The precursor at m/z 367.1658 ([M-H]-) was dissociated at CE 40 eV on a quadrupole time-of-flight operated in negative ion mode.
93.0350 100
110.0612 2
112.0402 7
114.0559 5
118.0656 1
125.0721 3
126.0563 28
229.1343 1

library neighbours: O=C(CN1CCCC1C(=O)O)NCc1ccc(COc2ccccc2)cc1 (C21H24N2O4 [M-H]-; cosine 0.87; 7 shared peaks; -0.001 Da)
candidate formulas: C21H24N2O4 (-1.4 ppm), C14H21F5N6 (-4.6 ppm), C20H29ClO4 (-6.4 ppm), C16H30ClFN2O2S (+8.2 ppm), C15H30FN2O3PS (+8.7 ppm); 67 CHNOPSFCl formulas within 10 ppm
formula: C21H24N2O4
fragments: 126.0563 C6H8NO2-, 125.0721 C6H9N2O-, 114.0559 C5H8NO2-, 112.0402 C5H6NO2-, 93.0350 C6H5O-
smiles: O=C(CN1CCCC1C(=O)O)NCc1ccccc1COc1ccccc1
name: (2R)-1-[({[2-(phenoxymethyl)phenyl]methyl}carbamoyl)methyl]pyrrolidine-2-carboxylic acid
